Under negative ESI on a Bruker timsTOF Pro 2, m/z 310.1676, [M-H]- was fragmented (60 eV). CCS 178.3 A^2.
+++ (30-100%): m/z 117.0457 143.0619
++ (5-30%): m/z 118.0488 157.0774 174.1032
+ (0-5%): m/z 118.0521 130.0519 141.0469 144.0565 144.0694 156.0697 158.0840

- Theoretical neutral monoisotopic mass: 311.1746
- Formulas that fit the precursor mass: C9H23ClFN9 (-0.1 ppm), C17H21N5O (+0.9 ppm), C10H26N5O4P (+8.5 ppm), C13H27ClFN3O2 (-8.7 ppm), C17H26FNOS (+9.5 ppm); 20 CHNOPSFCl formulas within 10 ppm
- What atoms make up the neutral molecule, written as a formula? C17H21N5O
- The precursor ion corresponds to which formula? C17H20N5O-
- Fragment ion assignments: 174.1032 C10H12N3-, 157.0774 C10H9N2-, 143.0619 C9H7N2-, 117.0457 C7H5N2-
- What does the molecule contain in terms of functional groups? amide, benzene ring, imidazole, pyrazole
- Structure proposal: CCC(NC(=O)Cc1c(C)n[nH]c1C)c1nc2ccccc2[nH]1
